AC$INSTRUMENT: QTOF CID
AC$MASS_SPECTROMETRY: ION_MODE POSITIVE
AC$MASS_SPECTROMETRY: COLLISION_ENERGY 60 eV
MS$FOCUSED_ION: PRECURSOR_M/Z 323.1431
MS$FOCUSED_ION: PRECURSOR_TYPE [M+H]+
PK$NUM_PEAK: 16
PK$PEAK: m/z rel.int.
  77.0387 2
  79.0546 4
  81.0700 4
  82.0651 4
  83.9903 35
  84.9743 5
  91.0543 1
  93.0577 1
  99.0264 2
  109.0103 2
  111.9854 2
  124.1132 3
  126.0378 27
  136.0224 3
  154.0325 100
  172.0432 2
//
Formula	C16H22N2O3S
Smiles	CC(C)c1nc(C(=O)N2C(C(=O)O)CC3CCCCC32)cs1
